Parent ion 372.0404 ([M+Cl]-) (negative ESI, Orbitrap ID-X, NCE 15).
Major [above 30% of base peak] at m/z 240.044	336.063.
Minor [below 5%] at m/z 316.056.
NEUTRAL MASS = 337.0708
FORMULA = C12H14F3N3O3S
GROUPS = sulfonamide; furan; pyrazole; trifluoromethyl
SMILES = Cn1nccc1-c1ccc(CNS(=O)(=O)CCC(F)(F)F)o1
